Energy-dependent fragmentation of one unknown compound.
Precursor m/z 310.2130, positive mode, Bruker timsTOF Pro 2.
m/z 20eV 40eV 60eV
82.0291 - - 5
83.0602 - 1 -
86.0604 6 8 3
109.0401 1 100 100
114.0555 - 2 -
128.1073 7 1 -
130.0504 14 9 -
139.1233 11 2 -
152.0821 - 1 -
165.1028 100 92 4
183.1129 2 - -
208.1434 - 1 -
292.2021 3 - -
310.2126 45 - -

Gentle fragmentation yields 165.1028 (C9H13N2O+) as the main ion, while stronger fragmentation makes 109.0401 (C5H5N2O+) the main ion.
adduct: [M+H]+
formula: C16H27N3O3
smiles: CCCCn1cc(C(=O)N2CCOCC2CC(C)O)c(C)n1
